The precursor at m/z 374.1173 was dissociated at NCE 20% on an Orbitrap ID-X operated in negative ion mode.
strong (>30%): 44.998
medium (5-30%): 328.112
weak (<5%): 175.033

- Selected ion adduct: [M+HCOO]-
- Which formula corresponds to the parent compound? C17H19N3O2S
- Neutral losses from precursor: CH2O2 (formic acid from the adduct) to 328.112
- Translate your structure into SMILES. COCCNC(=O)CCc1csc2nc(-c3ccccc3)cn12
